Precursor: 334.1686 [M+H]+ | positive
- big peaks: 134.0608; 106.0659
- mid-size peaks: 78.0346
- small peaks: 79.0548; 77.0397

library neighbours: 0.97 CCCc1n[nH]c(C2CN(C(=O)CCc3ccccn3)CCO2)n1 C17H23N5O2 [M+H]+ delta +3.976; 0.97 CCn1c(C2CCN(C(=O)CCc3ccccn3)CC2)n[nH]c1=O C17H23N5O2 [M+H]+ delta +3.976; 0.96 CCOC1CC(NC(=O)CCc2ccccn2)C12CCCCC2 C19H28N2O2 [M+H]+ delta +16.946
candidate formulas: C11H23F4N5S (+0.9 ppm), C17H24N3O2P (+2.1 ppm), C16H20FN5O2 (+3.7 ppm); 35 CHNOPSFCl formulas within 10 ppm
formula: C16H20FN5O2
smiles: Cc1nnc(N2CC(F)CC2CNC(=O)CCc2ccccn2)o1
name: N-{[(2S,4S)-4-fluoro-1-(5-methyl-1,3,4-oxadiazol-2-yl)pyrrolidin-2-yl]methyl}-3-(pyridin-2-yl)propanamide
instrument: Bruker timsTOF Pro 2
collision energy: 60 eV
